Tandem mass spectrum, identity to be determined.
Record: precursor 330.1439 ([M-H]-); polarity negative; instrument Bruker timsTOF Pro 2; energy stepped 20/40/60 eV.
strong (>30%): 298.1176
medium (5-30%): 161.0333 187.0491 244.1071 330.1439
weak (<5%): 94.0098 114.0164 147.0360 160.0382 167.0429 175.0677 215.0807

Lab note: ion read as [M-H]-, so M = 330.1439 + 1.0073 = 331.1512 Da.
Mass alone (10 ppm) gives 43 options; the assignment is C15H20F3N3O2, error +1.3 ppm, RDBE 6.
Fragments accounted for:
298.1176 C14H15F3N3O-, loss of methanol (CH4O)
244.1071 C11H13F3N3-, loss of C4H6O2
215.0807 C10H10F3N2-, loss of C5H9NO2
187.0491 C8H6F3N2-, loss of C7H13NO2
161.0333 C6H4F3N2-, loss of C9H15NO2
Cleaved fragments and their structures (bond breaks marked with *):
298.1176 *CCC(=O)N1CCC(Nc2ccc(C(F)(F)F)cn2)CC1
244.1071 *N1CCC(Nc2ccc(C(F)(F)F)cn2)CC1
161.0333 *Nc1ccc(C(F)(F)F)cn1
The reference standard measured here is 3-methoxy-1-(4-{[5-(trifluoromethyl)pyridin-2-yl]amino}piperidin-1-yl)propan-1-one, C15H20F3N3O2, c1cc(NC2CCN(C(=O)CCOC)CC2)ncc1C(F)(F)F.
